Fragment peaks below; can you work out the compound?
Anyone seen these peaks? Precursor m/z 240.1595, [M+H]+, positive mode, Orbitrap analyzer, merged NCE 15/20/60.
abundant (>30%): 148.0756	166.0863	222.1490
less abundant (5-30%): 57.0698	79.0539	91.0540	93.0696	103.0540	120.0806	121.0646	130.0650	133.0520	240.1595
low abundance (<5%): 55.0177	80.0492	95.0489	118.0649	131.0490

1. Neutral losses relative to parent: H2O (water) to 222.1490
2. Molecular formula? C13H21NO3
3. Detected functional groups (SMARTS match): phenol, alcohol, secondary amine, benzene ring
4. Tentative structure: CC(C)(C)NCC(O)c1ccc(O)c(CO)c1
5. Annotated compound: Salbutamol
